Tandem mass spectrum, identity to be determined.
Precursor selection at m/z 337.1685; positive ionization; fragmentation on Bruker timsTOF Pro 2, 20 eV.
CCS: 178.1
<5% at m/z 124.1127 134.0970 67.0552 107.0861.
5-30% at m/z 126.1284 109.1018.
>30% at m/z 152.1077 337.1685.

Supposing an [M+H]+ ion, M works out to 337.1685 - 1.0073 = 336.1612 Da.
Accurate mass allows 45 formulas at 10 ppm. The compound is C18H25ClN2O2 (+2.3 ppm, 7 rings plus double bonds).
Fragment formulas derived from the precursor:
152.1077 C9H14NO+, loss of C9H12ClNO
134.0970 C9H12N+, loss of C9H14ClNO2
126.1284 C8H16N+, loss of C10H10ClNO2
124.1127 C8H14N+, loss of C10H12ClNO2
109.1018 C8H13+, loss of C10H13ClN2O2
The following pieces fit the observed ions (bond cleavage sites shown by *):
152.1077 *C(=O)N1CCCC2(CCC2)C1
126.1284 *N1CCCC2(CCC2)C1
124.1127 *N1CCCC2(CCC2)C1
109.1018 *CCCC1(C*)CCC1
Answer: C18H25ClN2O2, c1cc(CCNC(=O)N2CCCC3(CCC3)C2)cc(OC)c1Cl
